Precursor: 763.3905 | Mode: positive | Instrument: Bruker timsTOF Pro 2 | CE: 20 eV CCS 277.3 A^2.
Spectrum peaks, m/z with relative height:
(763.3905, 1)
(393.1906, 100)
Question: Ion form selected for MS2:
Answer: [2M+Na]+
Question: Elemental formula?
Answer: C20H26N4O3
